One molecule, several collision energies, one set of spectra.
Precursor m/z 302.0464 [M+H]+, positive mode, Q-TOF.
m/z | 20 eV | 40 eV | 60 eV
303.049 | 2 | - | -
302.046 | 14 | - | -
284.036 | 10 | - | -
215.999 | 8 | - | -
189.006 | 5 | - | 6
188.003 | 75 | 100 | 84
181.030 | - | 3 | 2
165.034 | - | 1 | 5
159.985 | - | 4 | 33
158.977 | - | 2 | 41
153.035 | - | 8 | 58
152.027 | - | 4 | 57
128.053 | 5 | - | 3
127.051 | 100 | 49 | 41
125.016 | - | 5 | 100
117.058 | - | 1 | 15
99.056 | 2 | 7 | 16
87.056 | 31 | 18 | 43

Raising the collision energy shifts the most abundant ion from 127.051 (C5H7N2O2+) to 125.016 (C7H6Cl+).
Fragments	188.003 C8H8Cl2N+; 159.985 C7H6Cl2+; 158.977 C7H5Cl2+; 152.027 C8H7ClN+; 127.051 C5H7N2O2+; 125.016 C7H6Cl+; 117.058 C8H7N+; 99.056 C4H7N2O+
Formula	C12H13Cl2N3O2
Smiles	Cc1c(Cl)cc(NCC(=O)N2CCNC2=O)cc1Cl
